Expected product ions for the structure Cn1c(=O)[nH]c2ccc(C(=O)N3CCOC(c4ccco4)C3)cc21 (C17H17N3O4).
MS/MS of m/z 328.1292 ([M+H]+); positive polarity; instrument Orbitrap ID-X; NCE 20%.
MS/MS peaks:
Ion m/z	RelativeIntensity
74.0599	3
138.0550	5
154.0861	8
175.0502	100
180.0655	2
213.1023	2
219.0764	3
241.0973	12
242.0925	3
255.0763	3
260.1029	12
310.1185	5
328.1287	11
